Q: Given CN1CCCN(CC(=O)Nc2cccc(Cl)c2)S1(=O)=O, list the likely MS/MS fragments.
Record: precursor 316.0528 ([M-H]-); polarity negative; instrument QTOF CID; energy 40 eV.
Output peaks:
126.0110 44
149.0389 100
151.9904 2
183.0322 6
209.0487 14
223.0647 2
252.0907 4
316.0535 3
CCS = 170.3
